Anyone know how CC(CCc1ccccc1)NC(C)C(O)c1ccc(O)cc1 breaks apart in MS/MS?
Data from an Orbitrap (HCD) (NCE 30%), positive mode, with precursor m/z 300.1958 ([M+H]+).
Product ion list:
91.0543 [52],
105.0700 [5],
133.0650 [17],
133.1013 [2],
135.0806 [7],
150.0915 [100],
150.1276 [2],
151.0755 [3],
178.1231 [5],
282.1857 [25]
